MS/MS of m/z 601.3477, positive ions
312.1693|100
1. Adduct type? [2M+Na]+
2. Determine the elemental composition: C16H23N3O2
3. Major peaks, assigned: 312.1693 C16H23N3NaO2+
4. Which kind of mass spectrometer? Bruker timsTOF Pro 2
5. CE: 20/40/60 eV combined
6. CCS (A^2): 251.3
